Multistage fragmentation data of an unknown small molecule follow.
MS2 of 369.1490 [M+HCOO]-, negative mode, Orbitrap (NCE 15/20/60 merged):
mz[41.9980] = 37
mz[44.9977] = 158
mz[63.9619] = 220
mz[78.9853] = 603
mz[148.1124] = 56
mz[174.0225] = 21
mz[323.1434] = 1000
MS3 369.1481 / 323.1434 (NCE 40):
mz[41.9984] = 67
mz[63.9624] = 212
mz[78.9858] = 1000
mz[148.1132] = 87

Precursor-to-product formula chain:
C17H25N2O5S-, minus CH2O2 gives C16H23N2O3S-
- Elemental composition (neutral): C16H24N2O3S
- In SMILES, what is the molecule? CC(C)(C)c1ccc(NC(=O)N2CCC(S(C)(=O)=O)C2)cc1
